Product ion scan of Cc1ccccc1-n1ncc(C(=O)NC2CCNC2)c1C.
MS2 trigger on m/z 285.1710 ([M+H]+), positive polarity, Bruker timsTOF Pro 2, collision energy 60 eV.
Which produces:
Intense (above 30% of base peak)	91.055 [C7H7+] 103.055 130.066 143.074 144.081 155.061 [C10H7N2+] 156.069 [C10H8N2+] 199.088 [C12H11N2O+]
